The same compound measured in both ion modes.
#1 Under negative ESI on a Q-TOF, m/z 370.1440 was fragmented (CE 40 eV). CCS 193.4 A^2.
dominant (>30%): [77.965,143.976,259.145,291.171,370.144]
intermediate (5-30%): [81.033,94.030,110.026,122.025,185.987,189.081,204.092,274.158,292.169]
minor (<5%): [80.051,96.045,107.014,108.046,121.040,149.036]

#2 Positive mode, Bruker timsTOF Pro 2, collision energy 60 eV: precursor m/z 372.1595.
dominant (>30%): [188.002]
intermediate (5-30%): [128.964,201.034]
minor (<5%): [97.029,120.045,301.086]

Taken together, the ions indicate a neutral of 371.1513 from 370.1440 as [M-H]-; 371.1522 from 372.1595 as [M+H]+.
{"formula": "C16H25N3O5S", "fragments": "from the [M-H]- precursor, 291.171 C16H23N2O3-, 259.145 C15H19N2O2-, 189.081 C11H11NO2-, 143.976 C4H2NO3S-, 77.965 NO2S-", "smiles": "c1(S(N)(=O)=O)cc(C(=O)N2CC(OC)CC2CN2CCCC2)c(C)o1"}
